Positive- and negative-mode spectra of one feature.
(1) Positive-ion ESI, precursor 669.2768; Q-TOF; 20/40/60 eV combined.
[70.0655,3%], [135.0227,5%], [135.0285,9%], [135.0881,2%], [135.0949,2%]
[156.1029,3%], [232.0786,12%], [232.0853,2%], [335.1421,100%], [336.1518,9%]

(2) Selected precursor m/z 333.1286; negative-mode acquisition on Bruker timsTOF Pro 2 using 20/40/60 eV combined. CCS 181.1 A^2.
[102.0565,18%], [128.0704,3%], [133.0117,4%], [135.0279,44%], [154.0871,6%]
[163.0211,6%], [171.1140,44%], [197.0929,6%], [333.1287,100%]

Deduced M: 334.1348 from 669.2768 as [2M+H]+, 334.1359 from 333.1286 as [M-H]-.
1. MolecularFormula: C17H22N2O3S
2. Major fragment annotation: from the [2M+H]+ precursor, 335.1421 C17H23N2O3S+
3. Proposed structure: CCN(CC(=O)O)C1CC(NC(=O)C2CSc3ccccc32)C1
4. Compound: 2-{[3-(2,3-dihydro-1-benzothiophene-3-amido)cyclobutyl](ethyl)amino}acetic acid
